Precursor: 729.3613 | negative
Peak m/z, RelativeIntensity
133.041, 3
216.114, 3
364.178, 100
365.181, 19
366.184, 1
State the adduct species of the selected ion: [2M-H]-
Neutral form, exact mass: 365.1852
Neutral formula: C20H23N5O2
Functional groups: amide; benzene ring; piperidine; imidazole; pyrazole
SMILES: O=C(c1[nH]nc2c1CCCC2)N1CCC(n2c(=O)[nH]c3ccccc32)CC1
Which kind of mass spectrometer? Bruker timsTOF Pro 2
CE: stepped 20/40/60 eV
Collision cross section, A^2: 277.4
